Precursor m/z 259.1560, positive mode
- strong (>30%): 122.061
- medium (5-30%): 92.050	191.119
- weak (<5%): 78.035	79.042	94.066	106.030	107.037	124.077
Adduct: [M+H]+
Neutral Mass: 258.1481
Formula: C14H18N4O
Fragments: 191.119 C11H15N2O+, 122.061 C7H8NO+, 92.050 C6H6N+
Rdbe: 8
Groups: methoxy, tertiary amine, pyridine, pyrrolidine, imidazole
Smiles: COc1cncc(CN2CCCC2c2ncc[nH]2)c1
Name: 3-{[2-(1H-imidazol-2-yl)pyrrolidin-1-yl]methyl}-5-methoxypyridine
Instrument: Bruker timsTOF Pro 2
Collision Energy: 40 eV
Ccs: 159.0
